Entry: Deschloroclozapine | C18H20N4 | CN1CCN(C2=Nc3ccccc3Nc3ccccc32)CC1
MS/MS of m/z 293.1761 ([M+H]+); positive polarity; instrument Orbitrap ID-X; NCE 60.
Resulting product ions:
"M/Z","height","Ion"
"42.034","96","C2H4N+"
"58.065","48","C3H8N+"
"84.081","167","C5H10N+"
"166.065","132","C12H8N+"
"184.076","46",""
"192.068","240","C13H8N2+"
"193.076","1000","C13H9N2+"
"194.084","23","C13H10N2+"
"195.092","20","C13H11N2+"
"219.092","34","C15H11N2+"
"221.095","23","C14H11N3+"
"236.119","567","C15H14N3+"
"262.134","52","C17H16N3+"
